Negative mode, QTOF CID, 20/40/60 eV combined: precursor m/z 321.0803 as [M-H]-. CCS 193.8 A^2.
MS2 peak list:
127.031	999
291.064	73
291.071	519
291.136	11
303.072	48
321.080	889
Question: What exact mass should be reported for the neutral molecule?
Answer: 322.0884
Question: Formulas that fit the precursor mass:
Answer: C9H13ClF2N8O (+2.1 ppm), C16H16ClFN2O2 (-2.7 ppm), C11H16ClFN4O4 (+9.8 ppm); 73 CHNOPSFCl formulas within 10 ppm
Question: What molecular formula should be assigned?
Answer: C16H16ClFN2O2
Question: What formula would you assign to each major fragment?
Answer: 303.072 C16H13ClFN2O-, 291.071 C15H13ClFN2O-, 127.031 C5H4FN2O-
Question: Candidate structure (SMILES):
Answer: O=C(c1cc(F)c[nH]1)N1CC(CO)C(c2ccc(Cl)cc2)C1
